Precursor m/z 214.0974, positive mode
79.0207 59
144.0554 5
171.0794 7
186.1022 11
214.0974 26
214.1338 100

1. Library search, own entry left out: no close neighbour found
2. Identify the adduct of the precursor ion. [M+H-H2O]+
3. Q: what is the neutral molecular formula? C12H13N3O2
4. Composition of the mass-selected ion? C12H12N3O+
5. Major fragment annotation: 186.1022 C11H12N3+, 144.0554 C8H6N3+
6. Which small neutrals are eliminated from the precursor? CO (carbon monoxide) to 186.1022
7. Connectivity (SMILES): c1cccnc1-n1nc(C(=O)O)cc1C(C)C
8. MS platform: Orbitrap ID-X
9. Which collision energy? NCE 20
